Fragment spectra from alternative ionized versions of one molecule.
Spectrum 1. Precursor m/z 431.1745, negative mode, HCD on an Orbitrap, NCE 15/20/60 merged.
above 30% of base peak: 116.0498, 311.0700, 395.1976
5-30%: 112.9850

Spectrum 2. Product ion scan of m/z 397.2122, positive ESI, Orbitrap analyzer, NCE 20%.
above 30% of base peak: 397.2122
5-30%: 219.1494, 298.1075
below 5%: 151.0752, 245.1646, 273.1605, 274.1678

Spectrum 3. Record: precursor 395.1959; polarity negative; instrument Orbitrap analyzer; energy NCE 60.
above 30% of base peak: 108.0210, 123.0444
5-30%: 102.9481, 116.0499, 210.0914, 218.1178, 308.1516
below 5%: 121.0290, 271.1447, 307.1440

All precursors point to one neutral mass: 396.2051 from 431.1745 as [M+Cl]-, 396.2049 from 397.2122 as [M+H]+, 396.2032 from 395.1959 as [M-H]-.
Neutral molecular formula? C23H28N2O4
Dominant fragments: from the [M+Cl]- precursor, 395.1976 C23H27N2O4-
Canonical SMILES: c1ccc(OC(C)C(=O)Nc2cccc(C(=O)N3CCC(C)CC3)c2)c(OC)c1
